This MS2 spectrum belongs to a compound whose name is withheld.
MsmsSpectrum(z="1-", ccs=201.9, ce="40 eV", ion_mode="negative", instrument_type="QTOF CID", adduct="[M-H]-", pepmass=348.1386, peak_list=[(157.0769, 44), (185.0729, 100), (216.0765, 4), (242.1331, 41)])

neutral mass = 349.1460
formula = C17H23N3O3S
groups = amide, sulfone, benzene ring, imidazole
smiles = Cc1cccc2[nH]c(CCC(=O)N(CCS(C)(=O)=O)C3CC3)nc12
